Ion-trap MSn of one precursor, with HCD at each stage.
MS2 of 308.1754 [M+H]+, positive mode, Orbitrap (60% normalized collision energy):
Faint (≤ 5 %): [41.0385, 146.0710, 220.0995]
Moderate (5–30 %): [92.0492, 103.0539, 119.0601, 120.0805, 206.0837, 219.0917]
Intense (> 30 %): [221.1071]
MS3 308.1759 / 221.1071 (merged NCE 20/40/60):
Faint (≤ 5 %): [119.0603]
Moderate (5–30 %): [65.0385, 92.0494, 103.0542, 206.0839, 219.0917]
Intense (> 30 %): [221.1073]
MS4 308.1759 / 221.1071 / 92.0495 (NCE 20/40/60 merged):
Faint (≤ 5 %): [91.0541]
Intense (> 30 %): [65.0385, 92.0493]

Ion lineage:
C19H22N3O+, minus C4H9NO gives C15H13N2+, minus C9H7N gives C6H6N+
{"formula": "C19H21N3O", "smiles": "n1c(C(Cc2ccccc2)NC(=O)C(C)C)[nH]c2ccccc12"}
